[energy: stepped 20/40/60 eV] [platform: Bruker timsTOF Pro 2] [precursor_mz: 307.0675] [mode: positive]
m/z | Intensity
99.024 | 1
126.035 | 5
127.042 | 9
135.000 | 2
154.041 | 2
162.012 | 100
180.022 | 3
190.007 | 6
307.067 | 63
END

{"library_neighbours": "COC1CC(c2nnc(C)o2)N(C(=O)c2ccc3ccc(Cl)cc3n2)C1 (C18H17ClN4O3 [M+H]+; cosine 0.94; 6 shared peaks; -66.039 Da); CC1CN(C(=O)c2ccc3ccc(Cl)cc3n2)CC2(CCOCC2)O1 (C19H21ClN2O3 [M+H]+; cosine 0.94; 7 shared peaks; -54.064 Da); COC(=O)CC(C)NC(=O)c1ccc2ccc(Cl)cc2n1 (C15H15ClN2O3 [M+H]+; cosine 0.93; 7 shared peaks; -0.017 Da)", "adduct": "[M+H]+", "candidate_formulas": "C8H15FO11 (+1.3 ppm), C15H15ClN2OS (+2.8 ppm), C18H11FN2S (-8.1 ppm), C8H16ClFN2O7 (-9.1 ppm); 76 CHNOPSFCl formulas within 10 ppm", "formula": "C15H15ClN2OS", "fragments": "190.007 C10H5ClNO+; 162.012 C9H5ClN+; 127.042 C9H5N+; 126.035 C9H4N+", "smiles": "C1CCN(C(=O)c2ccc3ccc(Cl)cc3n2)CCS1"}
